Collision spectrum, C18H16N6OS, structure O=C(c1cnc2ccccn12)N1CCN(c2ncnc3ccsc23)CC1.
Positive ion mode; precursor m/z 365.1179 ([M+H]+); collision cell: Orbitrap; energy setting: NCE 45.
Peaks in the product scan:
Major (>30%):
145.0395 [C8H5N2O+]
Moderate (5-30%):
214.0976 [C12H12N3O+] / 204.0591 [C10H10N3S+]
Minor (<5%):
247.0649 [C11H11N4OS+] / 205.0544 [C9H9N4S+] / 188.0819 [C10H10N3O+] / 178.0434 [C8H8N3S+]
